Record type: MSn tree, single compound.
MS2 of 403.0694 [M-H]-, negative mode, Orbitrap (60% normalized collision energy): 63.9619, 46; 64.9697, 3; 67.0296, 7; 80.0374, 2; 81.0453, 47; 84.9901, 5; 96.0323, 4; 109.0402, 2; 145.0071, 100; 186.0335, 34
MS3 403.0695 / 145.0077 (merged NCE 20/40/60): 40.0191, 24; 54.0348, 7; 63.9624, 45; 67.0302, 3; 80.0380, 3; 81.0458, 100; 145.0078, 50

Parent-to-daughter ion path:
C15H14F3N4O4S-, minus C11H9F3N2O2 gives C4H5N2O2S-
Q: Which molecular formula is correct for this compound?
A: C15H15F3N4O4S
Q: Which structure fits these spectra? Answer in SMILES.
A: Cn1cnc(S(=O)(=O)NC2CCN(c3cccc(OC(F)(F)F)c3)C2=O)c1
